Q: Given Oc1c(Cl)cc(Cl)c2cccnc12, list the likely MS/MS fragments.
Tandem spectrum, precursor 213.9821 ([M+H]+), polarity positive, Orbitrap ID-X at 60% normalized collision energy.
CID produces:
**+++ [30-100%]** 122.9994 / 150.0104 / 151.0181 / 179.0131
**++ [5-30%]** 114.0337 / 115.0415 / 144.0443 / 164.9975 / 213.9820
**+ [0-5%]** 132.0443 / 166.0052 / 178.0055
